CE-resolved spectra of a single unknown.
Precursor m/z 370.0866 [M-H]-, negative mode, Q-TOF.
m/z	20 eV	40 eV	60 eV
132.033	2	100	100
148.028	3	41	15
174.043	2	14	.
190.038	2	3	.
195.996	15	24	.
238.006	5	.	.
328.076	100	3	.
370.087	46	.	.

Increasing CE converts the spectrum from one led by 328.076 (C16H14N3O3S-) to one led by 132.033 (C7H4N2O-).
Question: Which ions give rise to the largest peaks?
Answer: 328.076 C16H14N3O3S-; 174.043 C9H6N2O2-; 132.033 C7H4N2O-
Question: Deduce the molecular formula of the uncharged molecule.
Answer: C18H17N3O4S
Question: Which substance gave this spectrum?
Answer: 7-(1,2,3,4-tetrahydroquinoline-1-sulfonyl)-2,3,4,5-tetrahydro-1H-1,5-benzodiazepine-2,4-dione
Question: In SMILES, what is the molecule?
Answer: O=C1CC(=O)Nc2cc(S(=O)(=O)N3CCCc4ccccc43)ccc2N1
